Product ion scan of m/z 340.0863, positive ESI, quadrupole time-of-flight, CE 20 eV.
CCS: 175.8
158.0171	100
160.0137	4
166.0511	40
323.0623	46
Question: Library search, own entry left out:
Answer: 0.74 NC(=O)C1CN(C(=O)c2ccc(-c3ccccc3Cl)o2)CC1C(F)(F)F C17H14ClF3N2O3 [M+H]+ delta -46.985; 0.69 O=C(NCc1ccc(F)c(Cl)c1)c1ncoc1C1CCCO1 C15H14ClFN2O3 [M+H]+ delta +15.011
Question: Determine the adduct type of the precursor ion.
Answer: [M+H]+
Question: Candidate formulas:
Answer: C15H15ClFN3O3 (+1.3 ppm), C11H19ClF4NO2P (+3.6 ppm), C11H21Cl2F2NO4 (-7.5 ppm); 87 CHNOPSFCl formulas within 10 ppm
Question: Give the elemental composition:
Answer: C15H15ClFN3O3
Question: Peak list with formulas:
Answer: 323.0623 C15H13ClFN2O3+, 166.0511 C8H8NO3+, 158.0171 C7H6ClFN+
Question: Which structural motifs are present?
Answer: amide; lactam; benzene ring; aryl fluoride; aryl chloride
Question: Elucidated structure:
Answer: NC(=O)C1(NC(=O)C2CC(=O)N(c3ccc(Cl)c(F)c3)C2)CC1
